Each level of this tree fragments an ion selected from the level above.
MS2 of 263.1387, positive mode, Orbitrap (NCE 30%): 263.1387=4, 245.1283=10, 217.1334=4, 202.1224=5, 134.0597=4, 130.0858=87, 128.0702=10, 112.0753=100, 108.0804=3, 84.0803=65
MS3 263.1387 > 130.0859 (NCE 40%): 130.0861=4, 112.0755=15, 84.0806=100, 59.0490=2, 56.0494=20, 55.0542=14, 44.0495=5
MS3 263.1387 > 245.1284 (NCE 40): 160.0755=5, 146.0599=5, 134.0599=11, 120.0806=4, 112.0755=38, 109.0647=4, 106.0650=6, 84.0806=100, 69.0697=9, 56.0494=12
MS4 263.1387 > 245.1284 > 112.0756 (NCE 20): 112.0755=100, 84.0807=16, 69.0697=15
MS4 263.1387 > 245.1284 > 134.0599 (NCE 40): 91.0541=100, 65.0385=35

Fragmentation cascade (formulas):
C14H19N2O3+ -(C8H7NO)-> C6H12NO2+
C14H19N2O3+ -(H2O)-> C14H17N2O2+ -(C8H7NO)-> C6H10NO+
C14H19N2O3+ -(H2O)-> C14H17N2O2+ -(C6H9NO)-> C8H8NO+
Ion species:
[M+H]+
So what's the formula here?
C14H18N2O3
Library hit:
1-[(3-methylphenyl)carbamoyl]piperidine-3-carboxylic acid
Predicted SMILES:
Cc1cccc(NC(=O)N2CCCC(C(=O)O)C2)c1
